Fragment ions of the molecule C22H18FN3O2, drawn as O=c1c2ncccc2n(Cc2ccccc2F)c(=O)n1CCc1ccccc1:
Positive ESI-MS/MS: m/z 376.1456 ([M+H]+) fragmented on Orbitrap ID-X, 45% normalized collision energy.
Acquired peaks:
79.0540,33 <C6H7+>
103.0539,26 <C8H7+>
105.0696,999 <C8H9+>
109.0446,783 <C7H6F+>
164.0453,20 <C7H6N3O2+>
272.0830,137 <C14H11FN3O2+>
376.1446,23 <C22H19FN3O2+>
